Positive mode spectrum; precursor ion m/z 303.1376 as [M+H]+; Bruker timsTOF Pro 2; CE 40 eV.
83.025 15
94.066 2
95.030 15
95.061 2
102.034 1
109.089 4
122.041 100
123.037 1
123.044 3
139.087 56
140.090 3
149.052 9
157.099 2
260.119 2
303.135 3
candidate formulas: C13H19F5O2 (-0.7 ppm), C14H15FN6O (+3.9 ppm), C13H25ClF2OS (+6.8 ppm), C13H19FN2O5 (+8.4 ppm); 42 CHNOPSFCl formulas within 10 ppm
formula: C14H15FN6O
precursor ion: C14H16FN6O+
rdbe: 10
name: 2-[(5-tert-butyl-1,2,4-oxadiazol-3-yl)methyl]-5-(3-fluorophenyl)-2H-1,2,3,4-tetrazole
smiles: CC(C)(C)c1nc(Cn2nnc(-c3cccc(F)c3)n2)no1
